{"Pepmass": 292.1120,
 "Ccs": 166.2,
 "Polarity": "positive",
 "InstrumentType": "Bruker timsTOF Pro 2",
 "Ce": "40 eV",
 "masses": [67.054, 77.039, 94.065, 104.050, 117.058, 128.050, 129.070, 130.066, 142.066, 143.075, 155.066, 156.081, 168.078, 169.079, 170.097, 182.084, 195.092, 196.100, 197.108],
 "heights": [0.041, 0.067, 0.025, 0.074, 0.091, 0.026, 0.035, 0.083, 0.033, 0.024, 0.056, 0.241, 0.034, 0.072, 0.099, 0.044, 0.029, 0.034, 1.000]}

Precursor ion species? [M+H]+. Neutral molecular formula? C14H17N3O2S. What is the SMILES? c12c(c(CNS(C)(=O)=O)nn1-c1ccccc1)CCC2.
